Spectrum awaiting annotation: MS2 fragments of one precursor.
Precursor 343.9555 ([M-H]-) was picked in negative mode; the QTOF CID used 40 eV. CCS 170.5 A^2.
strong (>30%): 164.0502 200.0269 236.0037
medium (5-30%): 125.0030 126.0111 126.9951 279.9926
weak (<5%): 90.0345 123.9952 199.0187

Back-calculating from [M-H]-, 343.9555 + 1.0073 yields a neutral mass of 344.9628 Da.
For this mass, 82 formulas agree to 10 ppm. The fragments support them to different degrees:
C12H9ClNO5PS +0.1 ppm, 100%
C13H9Cl2NO4S -0.5 ppm, 100%
C14H10Cl2FNS2 +3.5 ppm, 95%
Rather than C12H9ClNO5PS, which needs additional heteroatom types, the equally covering C13H9Cl2NO4S is selected (-0.5 ppm, RDBE 9).
What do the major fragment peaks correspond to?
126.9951 C6H4ClO-, loss of C7H4ClNO3S
126.0111 C6H5ClN-, loss of C7H3ClO4S
90.0345 C6H4N-, loss of C7H4Cl2O4S
Fragmentation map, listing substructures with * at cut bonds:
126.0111 *Nc1ccc(Cl)cc1
90.0345 *Nc1ccc(*)cc1
Best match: O=C(O)c1ccc(S(=O)(=O)Nc2ccc(Cl)cc2)c(Cl)c1 [C13H9Cl2NO4S]
